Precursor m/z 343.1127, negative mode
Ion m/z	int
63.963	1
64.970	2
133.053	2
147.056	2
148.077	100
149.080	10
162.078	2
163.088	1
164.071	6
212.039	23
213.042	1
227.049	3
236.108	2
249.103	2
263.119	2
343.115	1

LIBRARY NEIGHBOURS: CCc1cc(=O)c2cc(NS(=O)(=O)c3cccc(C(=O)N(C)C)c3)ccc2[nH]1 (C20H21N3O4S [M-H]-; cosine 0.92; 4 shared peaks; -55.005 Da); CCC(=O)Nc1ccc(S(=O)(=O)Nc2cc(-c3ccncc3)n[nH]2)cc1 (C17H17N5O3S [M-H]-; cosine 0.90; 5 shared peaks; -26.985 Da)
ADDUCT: [M-H]-
NEUTRAL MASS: 344.1195
FORMULA: C18H20N2O3S
PRECURSOR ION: C18H19N2O3S-
FRAGMENTS: 227.049 C9H11N2O3S-; 212.039 C9H10NO3S-; 148.077 C9H10NO-
RDBE: 10
SMILES: CC(=O)N(C)c1ccc(S(=O)(=O)NC2CC2c2ccccc2)cc1
NAME: N-methyl-N-{4-[(2-phenylcyclopropyl)sulfamoyl]phenyl}acetamide
INSTRUMENT: Bruker timsTOF Pro 2
COLLISION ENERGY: 40 eV
CCS: 183.3
